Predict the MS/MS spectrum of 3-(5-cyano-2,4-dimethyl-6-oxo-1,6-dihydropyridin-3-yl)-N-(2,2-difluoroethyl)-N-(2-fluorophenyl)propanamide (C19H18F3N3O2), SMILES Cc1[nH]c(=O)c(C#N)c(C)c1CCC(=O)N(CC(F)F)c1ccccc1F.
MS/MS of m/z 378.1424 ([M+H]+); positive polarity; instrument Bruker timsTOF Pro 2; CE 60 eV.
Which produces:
175.0868(11) = C10H11N2O+
161.0715(100) = C9H9N2O+
143.0607(13) = C9H7N2+
133.0763(36) = C8H9N2+
116.0497(18) = C8H6N+
106.0655(15) = C7H8N+
92.0500(11) = C6H6N+
Ion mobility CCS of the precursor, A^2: 180.2
